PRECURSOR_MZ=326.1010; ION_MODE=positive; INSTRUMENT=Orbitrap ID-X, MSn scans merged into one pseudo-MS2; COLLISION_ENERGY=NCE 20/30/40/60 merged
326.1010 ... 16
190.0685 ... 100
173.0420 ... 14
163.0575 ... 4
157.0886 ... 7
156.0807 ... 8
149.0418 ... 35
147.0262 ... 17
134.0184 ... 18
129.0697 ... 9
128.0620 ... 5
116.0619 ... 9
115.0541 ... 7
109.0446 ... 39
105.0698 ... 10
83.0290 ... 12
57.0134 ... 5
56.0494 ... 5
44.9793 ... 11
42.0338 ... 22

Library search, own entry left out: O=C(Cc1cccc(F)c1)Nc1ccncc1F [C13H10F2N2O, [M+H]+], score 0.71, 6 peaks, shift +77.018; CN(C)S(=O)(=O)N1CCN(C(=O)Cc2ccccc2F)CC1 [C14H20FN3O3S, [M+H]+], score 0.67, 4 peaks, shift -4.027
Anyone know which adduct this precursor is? [M+H-H2O]+
Calculate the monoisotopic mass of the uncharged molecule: 343.1042
Which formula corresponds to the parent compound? C19H18FNO2S
Interpreted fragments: 190.0685 C11H12NS+; 149.0418 C9H9S+; 134.0184 C8H6S+; 109.0446 C7H6F+; 42.0338 C2H4N+
Diagnostic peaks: 109.0446 = fluorobenzyl
Candidate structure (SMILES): CC(O)(CNC(=O)Cc1ccc(F)cc1)c1cc2ccccc2s1
Common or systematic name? N-[2-(1-benzothiophen-2-yl)-2-hydroxypropyl]-2-(4-fluorophenyl)acetamide
